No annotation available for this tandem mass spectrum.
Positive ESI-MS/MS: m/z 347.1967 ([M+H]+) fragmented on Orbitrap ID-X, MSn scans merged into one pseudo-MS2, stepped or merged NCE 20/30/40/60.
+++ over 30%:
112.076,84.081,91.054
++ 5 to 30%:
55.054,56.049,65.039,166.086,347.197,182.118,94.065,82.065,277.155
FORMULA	C19H26N2O4
SMILES	CC(C)C(=O)N1CCC(C(=O)N(CC(=O)O)Cc2ccccc2)CC1
